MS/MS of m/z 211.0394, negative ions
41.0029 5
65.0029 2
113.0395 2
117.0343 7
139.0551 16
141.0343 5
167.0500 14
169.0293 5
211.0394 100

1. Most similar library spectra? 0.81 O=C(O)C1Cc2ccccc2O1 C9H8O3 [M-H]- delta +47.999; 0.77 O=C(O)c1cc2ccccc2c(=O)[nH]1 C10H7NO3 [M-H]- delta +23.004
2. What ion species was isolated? [M-H]-
3. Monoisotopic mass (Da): 212.0473
4. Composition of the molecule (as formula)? C13H8O3
5. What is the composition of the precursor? C13H7O3-
6. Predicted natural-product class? Shikimates and Phenylpropanoids > Coumarins
7. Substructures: phenol, benzene ring
8. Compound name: urolithin B
9. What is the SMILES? O=c1oc2cc(O)ccc2c2ccccc12
10. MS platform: Orbitrap ID-X, MSn scans merged into one pseudo-MS2
11. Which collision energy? NCE 20/40/60 merged
